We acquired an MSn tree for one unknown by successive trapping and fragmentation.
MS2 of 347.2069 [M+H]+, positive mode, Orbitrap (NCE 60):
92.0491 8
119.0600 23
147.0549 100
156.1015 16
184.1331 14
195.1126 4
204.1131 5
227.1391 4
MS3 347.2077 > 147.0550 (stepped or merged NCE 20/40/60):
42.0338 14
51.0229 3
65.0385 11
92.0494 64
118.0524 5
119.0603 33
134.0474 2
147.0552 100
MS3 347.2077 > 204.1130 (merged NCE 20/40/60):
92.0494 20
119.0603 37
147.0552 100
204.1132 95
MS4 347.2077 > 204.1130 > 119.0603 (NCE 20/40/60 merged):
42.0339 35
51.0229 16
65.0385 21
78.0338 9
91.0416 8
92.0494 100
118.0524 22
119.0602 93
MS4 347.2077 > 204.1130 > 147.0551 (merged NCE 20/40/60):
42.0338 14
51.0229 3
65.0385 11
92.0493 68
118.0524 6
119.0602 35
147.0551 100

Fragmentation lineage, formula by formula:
C18H27N4O3+ -(C10H20N2O2)-> C8H7N2O+
C18H27N4O3+ -(C7H13NO2)-> C11H14N3O+ -(C4H7NO)-> C7H7N2+
C18H27N4O3+ -(C7H13NO2)-> C11H14N3O+ -(C3H7N)-> C8H7N2O+
1. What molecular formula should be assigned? C18H26N4O3
2. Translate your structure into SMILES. COC(=O)C1CCN(CCCNC(=O)c2cc3c(ccn3C)[nH]2)CC1
